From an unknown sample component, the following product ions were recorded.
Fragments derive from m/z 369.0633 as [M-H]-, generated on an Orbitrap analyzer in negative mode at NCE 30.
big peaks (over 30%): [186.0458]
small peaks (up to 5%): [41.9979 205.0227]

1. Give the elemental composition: C18H12F2N4OS
2. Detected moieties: thioether, benzene ring, pyrazole, aryl fluoride
3. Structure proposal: O=c1[nH]nc(SCc2cccc(F)c2)n2nc(-c3ccc(F)cc3)cc12
